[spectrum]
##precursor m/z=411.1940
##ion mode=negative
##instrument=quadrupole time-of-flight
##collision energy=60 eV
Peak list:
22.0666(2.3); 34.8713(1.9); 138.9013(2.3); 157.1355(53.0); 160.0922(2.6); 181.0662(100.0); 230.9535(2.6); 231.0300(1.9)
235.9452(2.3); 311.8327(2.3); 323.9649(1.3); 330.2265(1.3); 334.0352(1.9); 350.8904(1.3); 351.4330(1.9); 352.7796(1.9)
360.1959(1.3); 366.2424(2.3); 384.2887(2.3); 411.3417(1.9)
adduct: [M+HCOO]-
formula: C22H26N2O3
fragments: 181.0662 C13H9O-, 157.1355 C8H17N2O-
rdbe: 11
groups: amide, benzene ring
smiles: CCN(CC(=O)NC(C)(C)C)C(=O)C1c2ccccc2Oc2ccccc21
